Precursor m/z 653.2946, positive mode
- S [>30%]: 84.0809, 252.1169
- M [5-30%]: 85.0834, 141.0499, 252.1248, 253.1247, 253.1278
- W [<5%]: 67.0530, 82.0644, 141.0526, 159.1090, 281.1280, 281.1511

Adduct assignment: [2M+H]+
Candidate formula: C16H20F2N2O3
Proposed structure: OC(=O)CNC1(C)CCN(C(=O)CCc2cc(F)ccc2F)C1
Which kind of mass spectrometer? Bruker timsTOF Pro 2
Collision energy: 60 eV
CCS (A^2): 237.3
